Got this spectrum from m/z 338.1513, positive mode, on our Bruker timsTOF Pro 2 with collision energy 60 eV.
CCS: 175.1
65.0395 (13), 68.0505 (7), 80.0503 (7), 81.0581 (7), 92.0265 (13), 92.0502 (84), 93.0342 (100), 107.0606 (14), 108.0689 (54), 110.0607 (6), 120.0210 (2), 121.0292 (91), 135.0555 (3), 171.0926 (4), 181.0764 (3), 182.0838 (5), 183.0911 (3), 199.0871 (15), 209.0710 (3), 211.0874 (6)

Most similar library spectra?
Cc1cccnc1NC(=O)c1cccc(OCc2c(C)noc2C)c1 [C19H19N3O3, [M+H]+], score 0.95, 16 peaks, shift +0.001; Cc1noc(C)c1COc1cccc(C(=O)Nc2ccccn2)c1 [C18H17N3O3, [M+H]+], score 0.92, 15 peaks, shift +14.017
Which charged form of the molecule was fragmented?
[M+H]+
Neutral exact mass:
337.1426
Best-fit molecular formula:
C19H19N3O3
Fragment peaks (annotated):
199.0871 C12H11N2O+; 121.0292 C7H5O2+; 108.0689 C6H8N2+; 93.0342 C6H5O+; 92.0502 C6H6N+
Any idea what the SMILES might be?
Cc1ccc(NC(=O)c2cccc(OCc3c(C)noc3C)c2)nc1
